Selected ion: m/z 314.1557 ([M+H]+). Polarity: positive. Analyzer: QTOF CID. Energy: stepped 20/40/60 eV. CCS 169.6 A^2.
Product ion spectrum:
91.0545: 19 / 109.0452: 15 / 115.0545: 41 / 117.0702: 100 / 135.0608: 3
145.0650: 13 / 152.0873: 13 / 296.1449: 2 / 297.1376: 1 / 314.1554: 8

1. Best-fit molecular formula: C19H20FNO2
2. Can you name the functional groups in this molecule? amide, alcohol, benzene ring, aryl fluoride
3. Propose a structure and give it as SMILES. O=C(NC(CO)Cc1ccc(F)cc1)C1(c2ccccc2)CC1
